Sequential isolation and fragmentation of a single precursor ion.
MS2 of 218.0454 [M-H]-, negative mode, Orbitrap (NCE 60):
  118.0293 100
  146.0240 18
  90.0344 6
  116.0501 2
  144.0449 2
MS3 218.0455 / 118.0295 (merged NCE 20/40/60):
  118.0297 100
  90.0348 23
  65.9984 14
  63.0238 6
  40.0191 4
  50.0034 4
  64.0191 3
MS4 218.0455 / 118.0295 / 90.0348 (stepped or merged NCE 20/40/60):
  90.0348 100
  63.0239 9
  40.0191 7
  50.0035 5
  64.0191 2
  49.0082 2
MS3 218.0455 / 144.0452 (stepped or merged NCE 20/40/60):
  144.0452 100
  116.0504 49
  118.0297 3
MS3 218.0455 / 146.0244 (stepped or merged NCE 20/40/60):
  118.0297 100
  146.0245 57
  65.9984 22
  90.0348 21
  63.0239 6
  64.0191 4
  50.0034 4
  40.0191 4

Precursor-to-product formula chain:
C11H8NO4-, minus C4H4O3 gives C7H4NO-, minus CO gives C6H4N-
C11H8NO4-, minus C2H2O3 gives C9H6NO-
C11H8NO4-, minus C3H4O2 gives C8H4NO2-
Formula	C11H9NO4
Smiles	O=C(O)c1cc2cc3c(cc2[nH]1)OCCO3
